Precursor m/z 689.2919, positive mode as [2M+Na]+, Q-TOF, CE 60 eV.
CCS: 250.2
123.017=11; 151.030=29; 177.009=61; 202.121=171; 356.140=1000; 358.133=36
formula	C17H23N3O2S
precursor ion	C34H46N6NaO4S2+
name	1-[4-(4-methoxyphenyl)butan-2-yl]-3-[(4-methyl-1,3-thiazol-2-yl)methyl]urea
smiles	COc1ccc(CCC(C)NC(=O)NCc2nc(C)cs2)cc1
